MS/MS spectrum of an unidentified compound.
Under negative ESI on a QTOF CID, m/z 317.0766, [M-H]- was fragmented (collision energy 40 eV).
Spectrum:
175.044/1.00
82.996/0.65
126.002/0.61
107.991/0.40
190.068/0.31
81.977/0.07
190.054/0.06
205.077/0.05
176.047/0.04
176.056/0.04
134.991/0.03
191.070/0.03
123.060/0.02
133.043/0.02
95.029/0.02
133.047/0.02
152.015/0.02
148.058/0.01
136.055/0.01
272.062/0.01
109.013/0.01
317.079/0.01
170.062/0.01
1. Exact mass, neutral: 318.0838
2. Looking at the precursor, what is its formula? C16H14FN2O2S-
3. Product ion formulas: 190.068 C11H9FNO-, 175.044 C10H6FNO-, 126.002 C5H4NOS-, 107.991 C5H2NS-, 82.996 C4H3S-
4. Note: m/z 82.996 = C4H3S-
5. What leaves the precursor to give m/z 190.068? C5H5NOS
6. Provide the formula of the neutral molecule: C16H15FN2O2S
7. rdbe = 10
8. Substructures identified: amide; lactam; benzene ring; thiophene; aryl fluoride
9. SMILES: CN1C(=O)CC(NC(=O)c2ccsc2)C1c1ccc(F)cc1
